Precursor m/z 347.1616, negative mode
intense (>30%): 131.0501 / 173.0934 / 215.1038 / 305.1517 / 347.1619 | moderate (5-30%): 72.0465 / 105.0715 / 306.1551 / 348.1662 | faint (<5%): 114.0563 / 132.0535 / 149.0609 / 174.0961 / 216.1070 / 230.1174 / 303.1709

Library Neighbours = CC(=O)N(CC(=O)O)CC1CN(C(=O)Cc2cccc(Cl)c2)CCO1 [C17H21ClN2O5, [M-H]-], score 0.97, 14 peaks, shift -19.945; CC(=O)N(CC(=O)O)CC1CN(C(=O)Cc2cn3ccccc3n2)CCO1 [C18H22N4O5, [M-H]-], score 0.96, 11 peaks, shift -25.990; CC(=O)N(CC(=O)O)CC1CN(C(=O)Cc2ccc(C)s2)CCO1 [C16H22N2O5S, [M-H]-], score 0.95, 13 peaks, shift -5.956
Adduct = [M-H]-
Candidate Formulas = C18H24N2O5 (+1.0 ppm), C16H21FN6O2 (-6.1 ppm), C20H26FO2P (+9.9 ppm); 55 CHNOPSFCl formulas within 10 ppm
Formula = C18H24N2O5
Fragments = 305.1517 C16H21N2O4-, 215.1038 C9H15N2O4-, 173.0934 C7H13N2O3-, 131.0501 C9H7O-, 72.0465 C3H6NO-
Smiles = CC(=O)N(CC(=O)O)CC1CN(C(=O)Cc2ccccc2C)CCO1
Instrument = Bruker timsTOF Pro 2
Collision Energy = 20/40/60 eV combined
Ccs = 181.6
